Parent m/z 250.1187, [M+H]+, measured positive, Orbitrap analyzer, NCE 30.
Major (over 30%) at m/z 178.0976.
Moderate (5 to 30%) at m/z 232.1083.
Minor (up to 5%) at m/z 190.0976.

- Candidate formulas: C12H15N3O3 (+0.3 ppm), C10H17F2N3S (+1.2 ppm), C7H16ClN7O (+3.8 ppm), C9H16FN3O4 (-4.3 ppm)
- Write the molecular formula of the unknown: C12H15N3O3
- Structure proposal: Cc1cc(=O)n(CCC(=O)O)c2nn(C)c(C)c12
